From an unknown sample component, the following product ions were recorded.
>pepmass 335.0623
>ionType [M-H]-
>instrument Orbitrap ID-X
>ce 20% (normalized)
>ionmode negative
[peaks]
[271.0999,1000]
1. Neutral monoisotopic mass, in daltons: 336.0692
2. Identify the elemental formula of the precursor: C14H12FN4O3S-
3. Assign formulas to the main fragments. 271.0999 C14H12FN4O-
4. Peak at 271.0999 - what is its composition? C14H12FN4O-
5. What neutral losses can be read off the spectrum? O2S (sulfur dioxide) to 271.0999
6. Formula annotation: C14H13FN4O3S
7. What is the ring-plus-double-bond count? 10
8. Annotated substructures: amide; aniline nitrogen; sulfonamide; benzene ring; pyridine; aryl fluoride
9. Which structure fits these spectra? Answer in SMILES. CN1c2ccc(NC(=O)c3cncc(F)c3)cc2N(C)S1(=O)=O
